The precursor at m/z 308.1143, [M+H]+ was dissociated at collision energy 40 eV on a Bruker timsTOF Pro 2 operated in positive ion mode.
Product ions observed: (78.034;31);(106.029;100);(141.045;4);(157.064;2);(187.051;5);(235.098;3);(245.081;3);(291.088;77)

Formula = C16H13N5O2
Groups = amide; benzene ring; pyridine; pyrazole
Smiles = c1cnccc1C(=O)Nc1ccc(-n2ccc(C(N)=O)n2)cc1
